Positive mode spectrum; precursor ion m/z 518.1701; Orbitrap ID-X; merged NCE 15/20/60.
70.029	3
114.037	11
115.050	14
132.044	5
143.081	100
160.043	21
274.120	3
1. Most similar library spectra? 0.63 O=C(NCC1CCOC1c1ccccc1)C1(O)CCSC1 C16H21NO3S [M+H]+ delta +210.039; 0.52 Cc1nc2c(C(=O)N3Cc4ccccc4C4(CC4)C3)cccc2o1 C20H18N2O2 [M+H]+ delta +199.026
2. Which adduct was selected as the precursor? [M+H]+
3. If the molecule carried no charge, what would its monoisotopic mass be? 517.1631
4. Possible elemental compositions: C23H27N5O7S (-0.6 ppm), C19H29ClF4N5O3P (-0.9 ppm), C28H33Cl2NO2S (+3.7 ppm); 213 CHNOPSFCl formulas within 5 ppm
5. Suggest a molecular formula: C23H27N5O7S
6. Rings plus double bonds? 13
7. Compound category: Organic acids and derivatives > Carboxylic acids and derivatives > Amino acids, peptides, and analogues
8. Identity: piperacillin
9. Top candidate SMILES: CCN1CCN(C(=O)NC(C(=O)NC2C(=O)N3C2SC(C)(C)C3C(=O)O)c2ccccc2)C(=O)C1=O
